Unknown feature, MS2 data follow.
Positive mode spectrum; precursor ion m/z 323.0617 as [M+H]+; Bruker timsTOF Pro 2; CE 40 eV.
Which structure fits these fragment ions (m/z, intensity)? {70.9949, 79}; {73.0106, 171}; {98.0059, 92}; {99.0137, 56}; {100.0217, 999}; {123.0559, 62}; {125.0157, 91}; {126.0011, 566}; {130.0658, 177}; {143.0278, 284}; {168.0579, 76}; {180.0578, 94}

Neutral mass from [M+H]+: 323.0617 - 1.0073 = 322.0544 Da.
96 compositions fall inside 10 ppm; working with C15H15ClN2O2S (+0.5 ppm; RDBE 9).
Fragment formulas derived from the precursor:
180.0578 C10H11ClN+, loss of C5H5NO2S
168.0579 C9H11ClN+, loss of C6H5NO2S
143.0278 C5H7N2OS+, loss of C10H9ClO
130.0658 C9H8N+, loss of C6H8ClNO2S
126.0011 C5H4NOS+, loss of C10H12ClNO
125.0157 C7H6Cl+, loss of C8H10N2O2S; chlorobenzyl
100.0217 C4H6NS+, loss of C11H10ClNO2
99.0137 C4H5NS+, loss of C11H11ClNO2
98.0059 C4H4NS+, loss of C11H12ClNO2
Candidate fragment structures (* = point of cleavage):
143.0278 *NC(=O)c1scnc1C
126.0011 *C(=O)c1scnc1C
125.0157 *C(*)c1ccc(Cl)cc1
100.0217 *c1scnc1C
The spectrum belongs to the C15H15ClN2O2S compound c1cc(C2OCCC2NC(=O)c2scnc2C)ccc1Cl.
